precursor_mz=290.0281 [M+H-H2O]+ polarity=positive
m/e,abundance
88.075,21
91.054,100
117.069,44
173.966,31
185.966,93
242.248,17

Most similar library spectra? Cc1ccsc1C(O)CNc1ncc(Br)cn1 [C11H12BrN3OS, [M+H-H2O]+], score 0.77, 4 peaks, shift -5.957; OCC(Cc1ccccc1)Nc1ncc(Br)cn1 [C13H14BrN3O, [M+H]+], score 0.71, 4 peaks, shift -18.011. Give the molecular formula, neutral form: C13H14BrN3O. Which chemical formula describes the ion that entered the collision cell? C13H13BrN3+. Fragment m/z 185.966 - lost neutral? C8H8. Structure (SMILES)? OC(CNc1ncc(Br)cn1)Cc1ccccc1. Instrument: Orbitrap ID-X. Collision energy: NCE 45.
